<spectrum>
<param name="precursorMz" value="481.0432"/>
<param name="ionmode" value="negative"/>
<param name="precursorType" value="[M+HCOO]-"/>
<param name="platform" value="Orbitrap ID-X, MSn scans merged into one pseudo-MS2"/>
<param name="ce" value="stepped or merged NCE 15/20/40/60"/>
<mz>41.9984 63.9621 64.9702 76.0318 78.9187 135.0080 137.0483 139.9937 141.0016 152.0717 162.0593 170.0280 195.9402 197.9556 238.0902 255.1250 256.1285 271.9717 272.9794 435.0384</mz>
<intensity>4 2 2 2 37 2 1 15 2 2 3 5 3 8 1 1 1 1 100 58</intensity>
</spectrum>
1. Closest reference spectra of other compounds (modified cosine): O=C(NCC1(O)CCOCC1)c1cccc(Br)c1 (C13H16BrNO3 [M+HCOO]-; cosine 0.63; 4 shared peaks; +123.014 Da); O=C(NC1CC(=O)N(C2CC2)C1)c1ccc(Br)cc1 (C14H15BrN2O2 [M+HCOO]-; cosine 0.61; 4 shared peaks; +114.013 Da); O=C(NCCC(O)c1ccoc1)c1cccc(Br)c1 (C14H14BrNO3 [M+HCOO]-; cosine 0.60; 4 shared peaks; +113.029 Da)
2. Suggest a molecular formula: C19H21BrN2O3S
3. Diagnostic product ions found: 78.9187 = bromide, 41.9984 = cyanate
4. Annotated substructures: amide, sulfonamide, benzene ring, aryl bromide
5. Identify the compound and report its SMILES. CN(C1CCCC1)S(=O)(=O)c1ccc(C(=O)Nc2cccc(Br)c2)cc1
